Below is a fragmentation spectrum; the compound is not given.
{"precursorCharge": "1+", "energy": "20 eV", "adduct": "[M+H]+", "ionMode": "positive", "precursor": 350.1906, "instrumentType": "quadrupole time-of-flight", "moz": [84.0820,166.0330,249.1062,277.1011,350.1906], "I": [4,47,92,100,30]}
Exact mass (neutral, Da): 349.1824. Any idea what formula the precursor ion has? C18H28N3O2S+. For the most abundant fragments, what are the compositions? 277.1011 C14H17N2O2S+, 249.1062 C13H17N2OS+, 166.0330 C8H8NOS+, 84.0820 C5H10N+. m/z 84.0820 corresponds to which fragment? C5H10N+. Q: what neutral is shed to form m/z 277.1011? C4H11N. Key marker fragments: 84.0820 = tetrahydropyridinium (piperidine type). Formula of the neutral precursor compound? C18H27N3O2S. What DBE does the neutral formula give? 7. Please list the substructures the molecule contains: amide, thioether, pyridine, piperidine. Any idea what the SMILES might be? CCSc1ccc(C(=O)N2CCCCC2C(=O)NC(C)(C)C)cn1.
